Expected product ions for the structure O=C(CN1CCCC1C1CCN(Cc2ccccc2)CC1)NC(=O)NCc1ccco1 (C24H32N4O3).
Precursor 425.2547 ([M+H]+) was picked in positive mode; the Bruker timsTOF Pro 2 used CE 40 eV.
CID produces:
High (>30%): 328.202 [C19H26N3O2+],257.202 [C17H25N2+],91.055 [C7H7+]. Mid (5-30%): 226.160 [C16H20N+],302.223 [C18H28N3O+],120.082 [C8H10N+],228.175 [C16H22N+],134.097 [C9H12N+]. Low (<5%): 124.113 [C8H14N+],236.141 [C12H18N3O2+],136.113 [C9H14N+],138.128 [C9H16N+],195.150 [C11H19N2O+],146.096 [C10H12N+].
CCS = 196.3
